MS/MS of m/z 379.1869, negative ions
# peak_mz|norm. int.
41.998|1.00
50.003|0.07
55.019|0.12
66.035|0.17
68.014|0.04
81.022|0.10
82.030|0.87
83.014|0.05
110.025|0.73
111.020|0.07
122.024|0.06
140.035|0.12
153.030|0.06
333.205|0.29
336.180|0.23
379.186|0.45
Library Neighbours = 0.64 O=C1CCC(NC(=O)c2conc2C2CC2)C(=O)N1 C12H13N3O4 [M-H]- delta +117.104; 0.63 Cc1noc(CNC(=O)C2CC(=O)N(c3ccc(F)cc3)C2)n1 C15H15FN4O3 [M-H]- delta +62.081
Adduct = [M-H]-
Neutral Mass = 380.1947
Candidate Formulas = C13H29FN8S2 (+0.3 ppm), C19H28N2O6 (-1.5 ppm), C19H34ClFO2S (-2.7 ppm), C17H27F3N2O4 (+5.0 ppm); 29 CHNOPSFCl formulas within 5 ppm
Formula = C19H28N2O6
Fragments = 336.180 C18H26NO5-; 110.025 C5H4NO2-; 41.998 CNO-
Name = Simamycin
Smiles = CC(C)=CCCC(C)=CCOCC1OC(n2ccc(=O)[nH]c2=O)C(O)C1O
Instrument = Orbitrap ID-X, MSn scans merged into one pseudo-MS2
Collision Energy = merged NCE 20/30/40/60
